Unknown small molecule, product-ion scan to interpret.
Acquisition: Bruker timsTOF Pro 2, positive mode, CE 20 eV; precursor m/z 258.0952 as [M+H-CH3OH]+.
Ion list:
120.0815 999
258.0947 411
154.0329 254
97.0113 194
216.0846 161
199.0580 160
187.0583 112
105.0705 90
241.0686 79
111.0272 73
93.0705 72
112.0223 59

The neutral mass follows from [M+H-CH3OH]+ as 258.0952 + 31.0189 = 289.1141 Da.
Accurate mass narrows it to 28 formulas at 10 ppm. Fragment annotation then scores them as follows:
C7H21FN5O2PS +1.3 ppm, 100%
C16H19NO2S +1.7 ppm, 100%
C13H20FNO3S -2.3 ppm, 95%
C9H16FN7OS +7.0 ppm, 89%
Tied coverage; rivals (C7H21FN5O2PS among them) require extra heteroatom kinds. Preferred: C16H19NO2S, +1.7 ppm, RDBE 8.
Going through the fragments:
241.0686 C15H13OS+, loss of ammonia (H3N)
216.0846 C13H14NS+, loss of C2H2O
154.0329 C7H8NOS+, loss of C8H8
120.0815 C8H10N+, loss of C7H6OS
111.0272 C6H7S+, loss of C9H9NO
105.0705 C8H9+, loss of C7H7NOS
97.0113 C5H5S+, loss of C10H11NO
93.0705 C7H9+, loss of C8H7NOS
Spectrum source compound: c1csc(CCC(=O)NCc2ccc(COC)cc2)c1, C16H19NO2S.
